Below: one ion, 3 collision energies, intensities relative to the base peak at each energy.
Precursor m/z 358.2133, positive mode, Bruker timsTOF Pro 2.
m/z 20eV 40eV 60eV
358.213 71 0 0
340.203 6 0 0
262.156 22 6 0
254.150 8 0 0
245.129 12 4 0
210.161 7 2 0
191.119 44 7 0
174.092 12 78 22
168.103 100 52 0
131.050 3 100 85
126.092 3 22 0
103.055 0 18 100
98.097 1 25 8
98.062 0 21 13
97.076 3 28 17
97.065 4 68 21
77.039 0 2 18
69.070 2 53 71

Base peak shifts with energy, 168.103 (C9H14NO2+) first, then 103.055 (C8H7+) at the top of the ramp.
{"adduct": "[M+H]+", "fragments": "262.156 C14H20N3O2+, 245.129 C14H17N2O2+, 191.119 C11H15N2O+, 174.092 C11H12NO+, 168.103 C9H14NO2+, 131.050 C9H7O+, 126.092 C7H12NO+, 103.055 C8H7+", "formula": "C20H27N3O3", "smiles": "O=C1CC(c2ccccc2)N(C(=O)CCNC(=O)C2CCCC2)CCN1"}
